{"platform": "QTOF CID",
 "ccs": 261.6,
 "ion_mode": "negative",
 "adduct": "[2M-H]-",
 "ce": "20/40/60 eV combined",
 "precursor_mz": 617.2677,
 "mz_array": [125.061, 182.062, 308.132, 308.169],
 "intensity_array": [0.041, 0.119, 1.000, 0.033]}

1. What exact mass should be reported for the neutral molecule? 309.1376
2. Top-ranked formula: C16H20FNO4
3. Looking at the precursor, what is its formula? C32H39F2N2O8-
4. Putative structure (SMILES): c1cc(F)c(COC)cc1C(=O)NC1CCC(C(=O)O)CC1
